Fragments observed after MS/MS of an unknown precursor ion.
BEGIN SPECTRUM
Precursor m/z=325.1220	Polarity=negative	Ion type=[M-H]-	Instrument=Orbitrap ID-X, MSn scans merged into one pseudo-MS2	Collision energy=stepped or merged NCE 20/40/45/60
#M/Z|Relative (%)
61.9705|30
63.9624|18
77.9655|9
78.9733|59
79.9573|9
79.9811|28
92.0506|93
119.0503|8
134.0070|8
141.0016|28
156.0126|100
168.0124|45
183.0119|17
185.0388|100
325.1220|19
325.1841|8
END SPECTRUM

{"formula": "C15H22N2O4S", "smiles": "NS(=O)(=O)c1ccccc1CNC(=O)C(O)C1CCCCC1"}
